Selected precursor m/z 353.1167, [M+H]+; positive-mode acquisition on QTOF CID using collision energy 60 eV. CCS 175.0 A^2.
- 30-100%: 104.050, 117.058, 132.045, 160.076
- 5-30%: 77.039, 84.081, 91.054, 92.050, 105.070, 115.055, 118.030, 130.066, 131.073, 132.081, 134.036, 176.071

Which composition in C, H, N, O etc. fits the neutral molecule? C16H20N2O5S. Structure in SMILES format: CC1CCC(C(=O)O)N1S(=O)(=O)c1ccc(N2CCCC2=O)cc1.
